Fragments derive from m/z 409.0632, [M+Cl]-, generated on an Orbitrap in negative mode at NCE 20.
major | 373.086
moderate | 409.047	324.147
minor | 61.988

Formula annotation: C18H18N2O5S. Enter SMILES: O=C(Nc1ccc2c(c1)OCCO2)C1COCC(=O)N1Cc1cccs1.
